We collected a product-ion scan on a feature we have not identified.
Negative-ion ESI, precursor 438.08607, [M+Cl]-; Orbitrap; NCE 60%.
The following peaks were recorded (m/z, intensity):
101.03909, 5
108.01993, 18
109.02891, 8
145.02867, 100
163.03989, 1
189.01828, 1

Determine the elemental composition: C22H17N3O5
Suggested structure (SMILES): O=C(Nc1cnn(CC2COc3ccccc3O2)c1)c1cc(=O)c2ccccc2o1
